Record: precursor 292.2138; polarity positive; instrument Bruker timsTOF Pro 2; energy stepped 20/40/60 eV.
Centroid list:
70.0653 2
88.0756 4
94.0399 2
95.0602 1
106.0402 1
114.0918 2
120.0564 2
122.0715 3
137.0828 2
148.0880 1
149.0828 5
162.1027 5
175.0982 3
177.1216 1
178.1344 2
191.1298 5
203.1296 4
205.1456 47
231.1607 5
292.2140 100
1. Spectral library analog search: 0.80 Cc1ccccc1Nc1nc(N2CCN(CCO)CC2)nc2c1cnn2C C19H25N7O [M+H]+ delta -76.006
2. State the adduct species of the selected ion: [M+H]+
3. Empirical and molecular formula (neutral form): C15H25N5O
4. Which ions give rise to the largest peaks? 205.1456 C11H17N4+, 162.1027 C9H12N3+, 149.0828 C7H9N4+
5. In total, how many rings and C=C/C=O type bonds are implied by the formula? 6
6. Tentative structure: C(CO)N1CCN(c2ccnc(N3CCCCC3)n2)CC1
